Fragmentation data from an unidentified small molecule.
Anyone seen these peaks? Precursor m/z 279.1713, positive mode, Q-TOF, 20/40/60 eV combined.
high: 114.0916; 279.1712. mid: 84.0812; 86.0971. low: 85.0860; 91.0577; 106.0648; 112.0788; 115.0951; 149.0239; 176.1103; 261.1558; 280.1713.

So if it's [M+H]+, the molecule itself is 279.1713 - 1.0073 = 278.1640 Da.
formula_candidates=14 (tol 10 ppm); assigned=C15H22N2O3; error=+3.5 ppm; rdbe=6
Fragment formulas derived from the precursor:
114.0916 C6H12NO+, loss of C9H11NO2
106.0648 C7H8N+, loss of C8H15NO3
86.0971 C5H12N+, loss of C10H11NO3
84.0812 C5H10N+, loss of C10H13NO3
Give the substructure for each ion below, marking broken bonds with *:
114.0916 *C1CN(CC)CCO1
106.0648 *Cc1ccc(N*)cc1
86.0971 *CCN(C*)CC
84.0812 *CCN(C*)CC
The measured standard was 4-ethyl-N-[4-(2-hydroxyethyl)phenyl]morpholine-2-carboxamide (C15H22N2O3), SMILES CCN1CCOC(C(=O)Nc2ccc(CCO)cc2)C1.
